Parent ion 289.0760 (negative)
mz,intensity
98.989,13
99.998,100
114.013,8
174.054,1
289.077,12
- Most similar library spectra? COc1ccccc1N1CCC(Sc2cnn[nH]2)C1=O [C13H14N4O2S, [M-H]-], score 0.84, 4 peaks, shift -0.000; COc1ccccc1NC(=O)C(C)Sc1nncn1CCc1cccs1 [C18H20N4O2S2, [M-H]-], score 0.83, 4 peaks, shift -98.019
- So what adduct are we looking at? [M-H]-
- Which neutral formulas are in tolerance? C13H14N4O2S (-1.6 ppm), C10H20F2O3S2 (+3.7 ppm), C12H19ClN2O2S (-7.9 ppm), C12H16ClF5 (-9.6 ppm); 47 CHNOPSFCl formulas within 10 ppm
- Proposed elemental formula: C13H14N4O2S
- Interpreted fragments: 114.013 C3H4N3S-, 99.998 C2H2N3S-, 98.989 C4H3OS-
- Lost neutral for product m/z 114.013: C10H9NO2
- Give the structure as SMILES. c1(N2CCC(Sc3nnc[nH]3)C2=O)ccccc1OC
- Which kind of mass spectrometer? Bruker timsTOF Pro 2
- Which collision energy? 20 eV
- CCS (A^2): 164.7
